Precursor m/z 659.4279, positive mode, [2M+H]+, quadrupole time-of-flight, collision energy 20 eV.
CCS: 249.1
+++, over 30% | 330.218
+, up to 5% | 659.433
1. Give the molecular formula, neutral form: C19H27N3O2
2. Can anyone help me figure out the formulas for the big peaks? 330.218 C19H28N3O2+
